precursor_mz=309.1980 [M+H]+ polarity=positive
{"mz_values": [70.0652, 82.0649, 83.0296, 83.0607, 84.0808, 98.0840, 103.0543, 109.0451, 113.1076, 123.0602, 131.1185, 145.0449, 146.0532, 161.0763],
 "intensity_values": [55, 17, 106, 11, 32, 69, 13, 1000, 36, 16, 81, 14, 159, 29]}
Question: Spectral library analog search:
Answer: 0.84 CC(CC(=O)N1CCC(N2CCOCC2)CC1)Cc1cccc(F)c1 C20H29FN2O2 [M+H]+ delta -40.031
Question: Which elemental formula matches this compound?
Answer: C17H25FN2O2
Question: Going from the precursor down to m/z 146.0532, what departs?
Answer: C7H19N2O2
Question: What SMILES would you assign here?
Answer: CC(CC(=O)N1CCN(C)CC1CO)Cc1cccc(F)c1
Question: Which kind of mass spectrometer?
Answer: Bruker timsTOF Pro 2
Question: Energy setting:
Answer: 60 eV
Question: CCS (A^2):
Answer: 168.8
